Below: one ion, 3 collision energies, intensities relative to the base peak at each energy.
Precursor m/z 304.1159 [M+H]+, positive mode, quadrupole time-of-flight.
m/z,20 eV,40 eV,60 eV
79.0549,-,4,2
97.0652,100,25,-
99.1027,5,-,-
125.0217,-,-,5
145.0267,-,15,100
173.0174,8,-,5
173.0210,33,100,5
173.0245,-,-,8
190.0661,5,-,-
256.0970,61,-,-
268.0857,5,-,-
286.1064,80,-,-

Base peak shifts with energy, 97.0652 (C6H9O+) first, then 145.0267 (C7H4F3+) at the top of the ramp.
Fragments	286.1064 C14H15F3NO2+; 256.0970 C13H13F3NO+; 173.0210 C8H4F3O+; 145.0267 C7H4F3+; 97.0652 C6H9O+
Formula	C14H16F3NO3
Smiles	O=C(NCC1(O)CCOCC1)c1ccc(C(F)(F)F)cc1
